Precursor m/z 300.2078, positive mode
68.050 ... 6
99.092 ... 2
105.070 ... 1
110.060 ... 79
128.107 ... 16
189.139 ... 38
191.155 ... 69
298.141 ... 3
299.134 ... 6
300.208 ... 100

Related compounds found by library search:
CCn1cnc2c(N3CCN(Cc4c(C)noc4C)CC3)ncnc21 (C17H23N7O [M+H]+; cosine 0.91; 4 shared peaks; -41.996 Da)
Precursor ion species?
[M+H]+
Formula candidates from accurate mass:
C10H27ClFN7 (+1.6 ppm), C18H25N3O (+2.5 ppm), C16H30NO2P (-3.0 ppm); 11 CHNOPSFCl formulas within 10 ppm
Molecular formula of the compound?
C18H25N3O
What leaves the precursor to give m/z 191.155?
C6H7NO
Resolved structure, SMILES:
Cc1noc(C)c1CN1CCN(CCc2ccccc2)CC1
MS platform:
Bruker timsTOF Pro 2
Collision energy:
20 eV
CCS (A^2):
176.4
